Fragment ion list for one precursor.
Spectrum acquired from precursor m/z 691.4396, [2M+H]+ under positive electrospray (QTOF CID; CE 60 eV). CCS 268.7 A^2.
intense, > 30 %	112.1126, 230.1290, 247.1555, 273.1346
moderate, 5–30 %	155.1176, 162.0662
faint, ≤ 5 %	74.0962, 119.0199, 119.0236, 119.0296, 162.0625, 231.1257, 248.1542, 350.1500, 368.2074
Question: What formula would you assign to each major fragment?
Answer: 273.1346 C14H17N4O2+; 247.1555 C13H19N4O+; 230.1290 C13H16N3O+; 162.0662 C8H8N3O+; 155.1176 C8H15N2O+; 119.0236 C6H3N2O+; 112.1126 C7H14N+
Question: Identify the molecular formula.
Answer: C18H27N5O2
Question: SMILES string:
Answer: CC(NC(=O)NC(C)(C)C)C1CCCN(C(=O)c2c[nH]c(C#N)c2)C1
